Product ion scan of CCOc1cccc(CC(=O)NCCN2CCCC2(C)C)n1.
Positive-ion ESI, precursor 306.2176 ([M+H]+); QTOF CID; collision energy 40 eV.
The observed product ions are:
108.045 335 C6H6NO+
126.129 190 C8H16N+
135.056 579 C7H7N2O+
136.041 722 C7H6NO2+
143.155 79 C8H19N2+
164.072 634 C9H10NO2+
179.082 999 C9H11N2O2+
207.114 549 C11H15N2O2+
Ion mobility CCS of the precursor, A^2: 176.9
